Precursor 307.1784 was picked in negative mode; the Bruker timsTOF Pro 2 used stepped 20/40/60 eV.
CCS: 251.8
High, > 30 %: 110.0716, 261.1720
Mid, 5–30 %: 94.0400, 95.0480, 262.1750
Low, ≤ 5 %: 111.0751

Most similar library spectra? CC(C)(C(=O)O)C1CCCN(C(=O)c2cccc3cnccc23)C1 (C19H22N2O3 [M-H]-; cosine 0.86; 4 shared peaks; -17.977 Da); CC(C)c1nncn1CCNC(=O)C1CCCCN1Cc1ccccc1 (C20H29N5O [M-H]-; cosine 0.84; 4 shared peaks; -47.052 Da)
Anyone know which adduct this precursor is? [M+HCOO]-
Molecular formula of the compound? C14H22N4O
Which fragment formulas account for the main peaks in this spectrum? 261.1720 C14H21N4O-, 110.0716 C5H8N3-, 94.0400 C4H4N3-
Losses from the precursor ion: CH2O2 (formic acid from the adduct) to 261.1720
Translate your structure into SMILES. CC(C)c1nncn1CCNC(=O)C1CC1C1CC1
